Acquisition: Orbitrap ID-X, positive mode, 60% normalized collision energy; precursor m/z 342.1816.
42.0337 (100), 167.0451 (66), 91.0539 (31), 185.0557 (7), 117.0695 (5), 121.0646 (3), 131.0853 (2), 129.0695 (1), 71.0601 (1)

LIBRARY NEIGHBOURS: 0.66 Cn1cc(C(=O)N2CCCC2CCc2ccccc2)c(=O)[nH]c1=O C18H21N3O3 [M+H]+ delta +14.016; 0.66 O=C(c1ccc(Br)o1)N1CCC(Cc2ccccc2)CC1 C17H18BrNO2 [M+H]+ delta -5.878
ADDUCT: [M+H]+
FORMULA: C19H23N3O3
RDBE: 10
GROUPS: amide, methoxy, benzene ring, piperidine, pyrimidine
SMILES: COc1ncnc(OC)c1C(=O)N1CCC(Cc2ccccc2)CC1
